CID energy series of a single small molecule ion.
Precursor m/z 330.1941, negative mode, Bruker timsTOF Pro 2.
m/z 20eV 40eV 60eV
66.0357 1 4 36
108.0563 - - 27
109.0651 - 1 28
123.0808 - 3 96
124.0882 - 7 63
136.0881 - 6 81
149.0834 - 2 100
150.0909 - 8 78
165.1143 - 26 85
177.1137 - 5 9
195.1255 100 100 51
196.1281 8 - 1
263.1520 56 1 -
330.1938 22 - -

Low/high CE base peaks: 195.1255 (C9H15N4O-) / 149.0834 (C7H9N4-).
1. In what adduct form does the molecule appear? [M-H]-
2. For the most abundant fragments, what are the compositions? 263.1520 C13H19N4O2-; 195.1255 C9H15N4O-; 165.1143 C8H13N4-; 150.0909 C9H12NO-; 149.0834 C7H9N4-; 136.0881 C7H10N3-; 124.0882 C6H10N3-; 109.0651 C7H9O-
3. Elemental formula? C17H25N5O2
4. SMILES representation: CC(C)c1n[nH]c(C2CN(C(=O)CC(C)n3cccc3)CCO2)n1
